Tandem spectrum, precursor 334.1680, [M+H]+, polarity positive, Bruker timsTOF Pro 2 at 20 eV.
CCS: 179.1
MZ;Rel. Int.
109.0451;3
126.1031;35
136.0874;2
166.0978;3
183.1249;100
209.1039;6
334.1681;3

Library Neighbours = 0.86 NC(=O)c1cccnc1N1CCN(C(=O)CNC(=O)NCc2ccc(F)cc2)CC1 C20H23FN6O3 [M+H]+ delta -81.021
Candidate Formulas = C17H24N3O2P (+0.3 ppm), C16H20FN5O2 (+1.9 ppm), C10H22F3N5O4 (-5.0 ppm), C13H26F3NO3S (+6.5 ppm); 37 CHNOPSFCl formulas within 10 ppm
Formula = C16H20FN5O2
Precursor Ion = C16H21FN5O2+
Diagnostic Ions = 109.0451 = fluorobenzyl
Smiles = Cc1nn(C)c(C)c1NC(=O)CNC(=O)NCc1ccc(F)cc1
